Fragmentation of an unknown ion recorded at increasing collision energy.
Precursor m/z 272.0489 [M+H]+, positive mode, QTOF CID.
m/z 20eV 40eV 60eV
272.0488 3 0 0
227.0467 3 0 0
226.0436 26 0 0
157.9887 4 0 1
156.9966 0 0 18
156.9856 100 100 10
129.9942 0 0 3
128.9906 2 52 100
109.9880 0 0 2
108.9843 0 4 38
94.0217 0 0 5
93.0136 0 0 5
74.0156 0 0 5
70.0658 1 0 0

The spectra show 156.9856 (C7H3ClFO+) as the strongest signal at low energy, with 128.9906 (C6H3ClF+) taking its place at high energy.
Question: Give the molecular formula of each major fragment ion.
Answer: 226.0436 C11H10ClFNO+; 156.9856 C7H3ClFO+; 128.9906 C6H3ClF+; 108.9843 C6H2Cl+
Question: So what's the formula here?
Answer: C12H11ClFNO3
Question: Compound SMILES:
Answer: O=C(O)C1CCCN1C(=O)c1ccc(F)c(Cl)c1
